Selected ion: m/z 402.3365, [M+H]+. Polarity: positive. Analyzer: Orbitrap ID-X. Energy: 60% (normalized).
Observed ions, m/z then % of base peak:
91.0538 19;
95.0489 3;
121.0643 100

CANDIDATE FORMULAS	C26H43NO2 (-0.4 ppm), C19H43N7S (-2.1 ppm), C23H44FNO3 (-3.2 ppm), C19H40FN7O (+3.5 ppm); 5 CHNOPSFCl formulas within 5 ppm
FORMULA	C26H43NO2
CLASS	Phenol ethers
SMILES	CCCCCCCCC=CCCCCCCCC(=O)NCc1cccc(OC)c1
NAME	(9Z)-N-[(3-Methoxyphenyl)methyl]-9-octadecenamide
REPORTED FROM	Lepidium meyenii
